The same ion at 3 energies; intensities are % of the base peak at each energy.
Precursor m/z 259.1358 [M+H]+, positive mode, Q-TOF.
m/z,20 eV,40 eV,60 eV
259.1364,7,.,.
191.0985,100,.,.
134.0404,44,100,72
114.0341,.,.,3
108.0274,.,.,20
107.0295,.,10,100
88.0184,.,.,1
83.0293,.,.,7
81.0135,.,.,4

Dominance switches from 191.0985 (C11H12FN2+) to 107.0295 (C7H4F+) across the collision energy range.
Formula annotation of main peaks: 191.0985 C11H12FN2+, 134.0404 C8H5FN+, 107.0295 C7H4F+. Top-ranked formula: C14H15FN4. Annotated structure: CC(Cn1cccn1)NCc1ccc(C#N)cc1F. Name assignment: 3-fluoro-4-({[1-(1H-pyrazol-1-yl)propan-2-yl]amino}methyl)benzonitrile.
